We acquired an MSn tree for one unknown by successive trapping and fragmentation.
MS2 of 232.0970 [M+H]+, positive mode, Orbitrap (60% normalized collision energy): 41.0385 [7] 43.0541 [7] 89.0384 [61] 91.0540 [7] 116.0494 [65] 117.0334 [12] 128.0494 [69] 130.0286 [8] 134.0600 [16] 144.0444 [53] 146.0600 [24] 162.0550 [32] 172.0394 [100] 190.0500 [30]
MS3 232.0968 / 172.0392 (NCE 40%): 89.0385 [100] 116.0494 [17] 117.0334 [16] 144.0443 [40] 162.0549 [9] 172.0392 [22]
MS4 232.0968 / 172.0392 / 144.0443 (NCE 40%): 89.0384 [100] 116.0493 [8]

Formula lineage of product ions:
C13H14NO3+, minus C3H8O gives C10H6NO2+, minus CO gives C9H6NO+
1. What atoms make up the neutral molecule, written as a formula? C13H13NO3
2. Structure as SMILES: CC(C)n1cc(C(=O)O)c2ccccc2c1=O
